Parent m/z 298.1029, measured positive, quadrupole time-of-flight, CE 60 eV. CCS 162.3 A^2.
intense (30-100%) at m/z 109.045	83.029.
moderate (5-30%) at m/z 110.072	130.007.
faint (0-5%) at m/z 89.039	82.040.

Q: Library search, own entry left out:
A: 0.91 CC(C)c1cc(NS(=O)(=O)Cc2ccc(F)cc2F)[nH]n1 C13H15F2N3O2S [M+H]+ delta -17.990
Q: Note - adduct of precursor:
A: [M+H]+
Q: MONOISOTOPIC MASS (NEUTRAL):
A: 297.0947
Q: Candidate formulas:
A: C15H20ClNOS (+0.7 ppm), C13H16FN3O2S (+3.0 ppm), C15H14F3NO2 (-6.9 ppm); 36 CHNOPSFCl formulas within 10 ppm
Q: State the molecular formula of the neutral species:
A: C13H16FN3O2S
Q: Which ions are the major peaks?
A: 130.007 C3H4N3OS+, 110.072 C5H8N3+, 109.045 C7H6F+, 89.039 C7H5+, 82.040 C3H4N3+
Q: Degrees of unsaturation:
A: 7
Q: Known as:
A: 1-(3-fluorophenyl)-N-[3-(propan-2-yl)-1H-pyrazol-5-yl]methanesulfonamide
Q: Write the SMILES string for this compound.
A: CC(C)c1cc(NS(=O)(=O)Cc2cccc(F)c2)[nH]n1
